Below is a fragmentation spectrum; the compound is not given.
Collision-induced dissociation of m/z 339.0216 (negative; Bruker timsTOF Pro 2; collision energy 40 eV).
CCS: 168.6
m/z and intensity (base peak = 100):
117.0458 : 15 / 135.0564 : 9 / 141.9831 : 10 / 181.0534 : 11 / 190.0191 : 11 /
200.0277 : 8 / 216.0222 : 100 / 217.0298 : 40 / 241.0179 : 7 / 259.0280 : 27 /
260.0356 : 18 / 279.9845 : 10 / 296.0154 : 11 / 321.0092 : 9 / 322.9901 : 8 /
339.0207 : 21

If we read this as [M-H]-, the neutral should be 339.0216 + 1.0073 = 340.0289 Da.
Of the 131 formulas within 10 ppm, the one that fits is C14H13ClN2O4S (+1.2 ppm, RDBE 9).
Working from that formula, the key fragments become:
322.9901 C13H8ClN2O4S-, loss of CH4
321.0092 C14H10ClN2O3S-, loss of water (H2O)
296.0154 C13H11ClNO3S-, loss of isocyanic acid (CHNO)
279.9845 C12H7ClNO3S-, loss of C2H5NO
135.0564 C7H7N2O-, loss of C7H5ClO3S
117.0458 C7H5N2-, loss of C7H7ClO4S
Parts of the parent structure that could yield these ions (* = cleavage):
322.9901 *Oc1ccc(Cl)cc1S(=O)(=O)Nc1ccccc1C(N)=O
296.0154 *c1ccccc1NS(=O)(=O)c1cc(Cl)ccc1OC
279.9845 *Oc1ccc(Cl)cc1S(=O)(=O)Nc1ccccc1*
135.0564 *Nc1ccccc1C(N)=O
Candidate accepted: O=S(=O)(Nc1ccccc1C(N)=O)c1cc(Cl)ccc1OC, C14H13ClN2O4S.
